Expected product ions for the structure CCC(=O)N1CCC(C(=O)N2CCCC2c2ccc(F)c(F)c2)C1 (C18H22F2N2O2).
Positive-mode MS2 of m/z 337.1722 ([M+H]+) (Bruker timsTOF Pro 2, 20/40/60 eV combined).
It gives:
337.173 (100), 281.147 (48), 167.068 (31), 98.061 (22), 252.120 (16), 127.036 (13), 319.162 (7), 184.094 (5), 196.094 (4), 147.061 (4), 70.066 (2)
